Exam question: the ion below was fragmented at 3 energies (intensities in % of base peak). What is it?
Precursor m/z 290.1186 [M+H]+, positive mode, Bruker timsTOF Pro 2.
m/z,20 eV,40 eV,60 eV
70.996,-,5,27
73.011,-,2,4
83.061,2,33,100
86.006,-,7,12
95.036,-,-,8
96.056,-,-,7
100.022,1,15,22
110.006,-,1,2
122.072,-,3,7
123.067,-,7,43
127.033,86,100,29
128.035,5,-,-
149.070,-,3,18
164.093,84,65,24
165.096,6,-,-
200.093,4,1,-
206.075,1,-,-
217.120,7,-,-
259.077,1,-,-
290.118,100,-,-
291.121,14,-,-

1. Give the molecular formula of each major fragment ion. 164.093 C7H10N5+; 149.070 C6H7N5+; 127.033 C5H7N2S+; 100.022 C4H6NS+; 86.006 C3H4NS+
2. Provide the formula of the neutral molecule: C12H15N7S
3. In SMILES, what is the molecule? CCc1cc(NCc2csc(NC)n2)n2ncnc2n1
